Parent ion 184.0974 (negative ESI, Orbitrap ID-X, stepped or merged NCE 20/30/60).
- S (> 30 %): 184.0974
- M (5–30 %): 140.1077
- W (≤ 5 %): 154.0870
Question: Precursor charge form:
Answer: [M-H]-
Question: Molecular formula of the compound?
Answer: C9H15NO3
Question: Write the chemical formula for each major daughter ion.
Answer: 140.1077 C8H14NO-
Question: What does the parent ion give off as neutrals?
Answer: CO2 (carbon dioxide) to 140.1077
Question: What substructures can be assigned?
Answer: carboxylic acid, lactam
Question: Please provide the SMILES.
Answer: OC(=O)C1CC(=O)N(CC(C)C)C1
